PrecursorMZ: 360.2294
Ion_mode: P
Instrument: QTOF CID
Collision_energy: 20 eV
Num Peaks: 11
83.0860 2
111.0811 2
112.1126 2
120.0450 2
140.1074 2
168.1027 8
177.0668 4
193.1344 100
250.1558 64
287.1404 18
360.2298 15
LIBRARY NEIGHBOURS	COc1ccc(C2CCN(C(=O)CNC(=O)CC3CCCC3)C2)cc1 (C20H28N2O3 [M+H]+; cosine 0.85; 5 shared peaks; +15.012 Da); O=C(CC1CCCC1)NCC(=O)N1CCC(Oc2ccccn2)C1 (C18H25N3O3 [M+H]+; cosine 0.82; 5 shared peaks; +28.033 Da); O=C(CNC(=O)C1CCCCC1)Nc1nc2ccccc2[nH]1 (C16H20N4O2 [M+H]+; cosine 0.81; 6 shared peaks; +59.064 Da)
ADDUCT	[M+H]+
FORMULA	C20H29N3O3
SMILES	c1(C(=O)N(CC)CC)cccc(NC(=O)CNC(=O)C2CCCCC2)c1
